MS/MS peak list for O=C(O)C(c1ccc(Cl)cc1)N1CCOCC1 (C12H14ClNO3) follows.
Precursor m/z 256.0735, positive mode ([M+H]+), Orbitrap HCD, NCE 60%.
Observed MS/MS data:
MAJOR (above 30% of base peak) | 77.0387 [C6H5+]	88.0758 [C4H10NO+]	95.0492	113.0154 [C6H6Cl+]	141.0105 [C7H6ClO+]
MODERATE (5-30%) | 53.0386 [C4H5+]	70.0651 [C4H8N+]
MINOR (below 5%) | 44.0496 [C2H6N+]	86.0602 [C4H8NO+]	134.0365	169.0057 [C8H6ClO2+]
